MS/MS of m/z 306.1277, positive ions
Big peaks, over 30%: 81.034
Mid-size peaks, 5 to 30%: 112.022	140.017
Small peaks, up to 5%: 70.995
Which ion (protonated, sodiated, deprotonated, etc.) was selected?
[M+H]+
Which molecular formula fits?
C15H19N3O2S
Peak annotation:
140.017 C6H6NOS+, 112.022 C5H6NS+, 81.034 C5H5O+
Q: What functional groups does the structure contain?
amide, tertiary amine, piperazine, furan, thiazole
Compound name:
1-(2,4-dimethyl-1,3-thiazole-5-carbonyl)-4-[(furan-2-yl)methyl]piperazine
Annotation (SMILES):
Cc1nc(C)c(C(=O)N2CCN(Cc3ccco3)CC2)s1
Instrument:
Bruker timsTOF Pro 2
CE:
40 eV
CCS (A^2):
175.1
